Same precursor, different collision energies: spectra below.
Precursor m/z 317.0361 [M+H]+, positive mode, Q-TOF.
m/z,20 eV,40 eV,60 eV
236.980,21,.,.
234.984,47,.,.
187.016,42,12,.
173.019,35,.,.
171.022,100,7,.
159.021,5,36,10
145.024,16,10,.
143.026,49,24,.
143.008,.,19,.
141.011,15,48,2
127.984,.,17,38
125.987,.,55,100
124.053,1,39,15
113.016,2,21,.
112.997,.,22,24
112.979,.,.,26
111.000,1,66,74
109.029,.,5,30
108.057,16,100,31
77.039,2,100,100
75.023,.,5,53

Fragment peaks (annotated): 234.984 C8H8ClO4S+, 159.021 C7H8ClO2+, 143.026 C7H8ClO+, 141.011 C7H6ClO+, 113.016 C6H6Cl+, 111.000 C6H4Cl+, 77.039 C6H5+
Candidate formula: C12H13ClN2O4S
Structure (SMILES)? COc1cc(S(=O)(=O)n2ccc(C)n2)c(OC)cc1Cl
Title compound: 1-(4-chloro-2,5-dimethoxybenzenesulfonyl)-3-methyl-1H-pyrazole
